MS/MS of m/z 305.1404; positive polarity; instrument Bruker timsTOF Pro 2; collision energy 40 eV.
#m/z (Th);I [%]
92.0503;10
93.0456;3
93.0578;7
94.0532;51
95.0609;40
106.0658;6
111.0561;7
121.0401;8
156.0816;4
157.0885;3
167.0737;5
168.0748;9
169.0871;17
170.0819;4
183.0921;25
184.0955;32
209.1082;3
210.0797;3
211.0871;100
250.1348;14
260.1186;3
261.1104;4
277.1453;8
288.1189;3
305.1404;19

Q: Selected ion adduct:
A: [M+H]+
Q: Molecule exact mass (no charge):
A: 304.1324
Q: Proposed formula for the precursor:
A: C18H17N4O+
Q: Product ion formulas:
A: 211.0871 C13H11N2O+, 95.0609 C5H7N2+, 94.0532 C5H6N2+
Q: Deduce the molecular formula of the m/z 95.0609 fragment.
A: C5H7N2+
Q: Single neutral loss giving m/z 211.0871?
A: C5H6N2
Q: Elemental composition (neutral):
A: C18H16N4O
Q: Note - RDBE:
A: 13
Q: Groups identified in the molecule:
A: amide; benzene ring; pyridine
Q: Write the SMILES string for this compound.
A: Cc1cc(C(=O)Nc2ccc(Cc3ccncc3)cc2)cnn1
Q: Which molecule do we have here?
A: 6-methyl-N-{4-[(pyridin-4-yl)methyl]phenyl}pyridazine-4-carboxamide
